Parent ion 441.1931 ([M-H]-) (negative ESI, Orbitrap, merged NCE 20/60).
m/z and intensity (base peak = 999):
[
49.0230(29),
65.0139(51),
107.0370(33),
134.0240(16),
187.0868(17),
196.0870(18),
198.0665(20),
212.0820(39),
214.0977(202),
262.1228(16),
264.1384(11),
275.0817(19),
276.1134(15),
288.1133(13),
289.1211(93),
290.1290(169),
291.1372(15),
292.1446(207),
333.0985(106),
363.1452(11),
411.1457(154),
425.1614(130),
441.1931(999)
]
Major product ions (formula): 425.1614 C25H21N4O3-; 411.1457 C24H19N4O3-; 292.1446 C18H18N3O-; 290.1290 C18H16N3O-; 214.0977 C12H12N3O-; 212.0820 C12H10N3O-; 65.0139 C3HN2-. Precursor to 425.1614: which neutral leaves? CH4. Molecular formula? C26H26N4O3. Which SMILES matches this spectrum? COc1cccc(NC(=O)c2cnn3c2NC2=C(C(=O)CC(C)(C)C2)C3c2ccccc2)c1.
